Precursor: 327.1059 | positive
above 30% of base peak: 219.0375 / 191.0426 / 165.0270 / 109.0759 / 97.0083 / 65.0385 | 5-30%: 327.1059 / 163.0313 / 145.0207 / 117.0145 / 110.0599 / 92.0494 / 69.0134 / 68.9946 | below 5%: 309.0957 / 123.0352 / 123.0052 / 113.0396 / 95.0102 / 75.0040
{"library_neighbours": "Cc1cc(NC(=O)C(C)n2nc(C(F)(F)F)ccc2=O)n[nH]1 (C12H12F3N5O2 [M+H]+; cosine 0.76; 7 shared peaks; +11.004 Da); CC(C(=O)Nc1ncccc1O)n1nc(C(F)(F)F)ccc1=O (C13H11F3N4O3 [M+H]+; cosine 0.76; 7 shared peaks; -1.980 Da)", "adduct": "[M+H]+", "candidate_formulas": "C13H24Cl2N2OS (0.0 ppm), C14H13F3N4O2 (-1.3 ppm), C16H17ClF2N2O (-3.4 ppm), C11H14N6O6 (+3.5 ppm); 35 CHNOPSFCl formulas within 5 ppm", "formula": "C14H13F3N4O2", "precursor_ion": "C14H14F3N4O2+", "neutral_losses": "H2O (water) to 309.0957", "groups": "amide; pyridine; trifluoromethyl", "smiles": "c1(C)ccc(NC(=O)C(C)n2nc(C(F)(F)F)ccc2=O)nc1", "instrument": "Orbitrap ID-X, MSn scans merged into one pseudo-MS2", "collision_energy": "NCE 20/30/40/60 merged"}
